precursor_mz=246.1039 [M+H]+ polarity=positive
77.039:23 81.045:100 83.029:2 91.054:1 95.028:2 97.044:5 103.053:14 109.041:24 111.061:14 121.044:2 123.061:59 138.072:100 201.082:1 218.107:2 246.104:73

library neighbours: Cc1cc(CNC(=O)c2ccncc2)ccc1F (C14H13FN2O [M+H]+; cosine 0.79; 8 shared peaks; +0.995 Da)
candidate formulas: C13H12FN3O (+0.7 ppm), C8H12F5N3 (+6.1 ppm), C12H17ClFNO (-6.7 ppm), C8H15N5O2S (+8.1 ppm); 13 CHNOPSFCl formulas within 10 ppm
formula: C13H12FN3O
precursor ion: C13H13FN3O+
fragments: 138.072 C8H9FN+, 123.061 C8H8F+, 109.041 C5H5N2O+, 81.045 C4H5N2+, 77.039 C6H5+
diagnostic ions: 77.039 = phenyl
smiles: Cc1cc(CNC(=O)c2cnccn2)ccc1F
instrument: Bruker timsTOF Pro 2
collision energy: 20/40/60 eV combined
ccs: 168.3
